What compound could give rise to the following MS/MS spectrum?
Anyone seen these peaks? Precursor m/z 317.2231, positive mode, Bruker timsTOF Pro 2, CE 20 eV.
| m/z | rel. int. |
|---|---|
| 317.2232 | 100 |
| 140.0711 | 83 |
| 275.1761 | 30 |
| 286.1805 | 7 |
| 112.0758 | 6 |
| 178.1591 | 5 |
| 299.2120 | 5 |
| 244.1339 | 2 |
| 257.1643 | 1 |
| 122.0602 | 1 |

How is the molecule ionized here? [M+H]+. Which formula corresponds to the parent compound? C19H28N2O2. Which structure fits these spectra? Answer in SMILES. CC(C)c1cccc(C(C)C)c1NC(=O)C1CCN(C)C(=O)C1.
